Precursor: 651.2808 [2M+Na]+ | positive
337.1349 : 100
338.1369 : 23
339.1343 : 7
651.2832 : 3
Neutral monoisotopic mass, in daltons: 314.1453. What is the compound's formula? C18H22N2OS. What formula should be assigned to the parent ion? C36H44N4NaO2S2+. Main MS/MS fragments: 337.1349 C18H22N2NaOS+. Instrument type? Bruker timsTOF Pro 2. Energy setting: 20 eV. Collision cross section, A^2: 267.1.
